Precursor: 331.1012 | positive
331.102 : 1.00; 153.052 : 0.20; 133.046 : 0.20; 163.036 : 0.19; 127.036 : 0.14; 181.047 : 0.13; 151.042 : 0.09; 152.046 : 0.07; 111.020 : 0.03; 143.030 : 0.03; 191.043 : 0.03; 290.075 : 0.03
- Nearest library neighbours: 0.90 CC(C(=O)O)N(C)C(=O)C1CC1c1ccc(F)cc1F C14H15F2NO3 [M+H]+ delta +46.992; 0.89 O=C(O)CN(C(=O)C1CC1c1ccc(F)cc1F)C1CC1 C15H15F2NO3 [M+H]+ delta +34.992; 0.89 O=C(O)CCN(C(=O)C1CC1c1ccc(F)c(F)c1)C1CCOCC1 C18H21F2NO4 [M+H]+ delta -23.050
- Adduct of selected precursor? [M+H]+
- Possible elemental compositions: C18H16ClFN2O (+1.2 ppm), C16H12F2N4O2 (+3.3 ppm), C14H18O9 (-3.5 ppm), C21H15ClN2 (+4.7 ppm), C19H19FS2 (+8.2 ppm); 74 CHNOPSFCl formulas within 10 ppm
- What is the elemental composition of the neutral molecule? C16H12F2N4O2
- Key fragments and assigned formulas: 153.052 C9H7F2+, 127.036 C7H5F2+
- Moieties: methoxy, benzene ring, pyrimidine, aryl fluoride
- SMILES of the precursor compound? n1cnc(OC)cc1-c1noc(C2CC2c2ccc(F)cc2F)n1
- Proposed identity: rac-4-{5-[(1R,2R)-2-(2,4-difluorophenyl)cyclopropyl]-1,2,4-oxadiazol-3-yl}-6-methoxypyrimidine
- Instrument: Bruker timsTOF Pro 2
- CE: stepped 20/40/60 eV
- CCS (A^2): 178.3
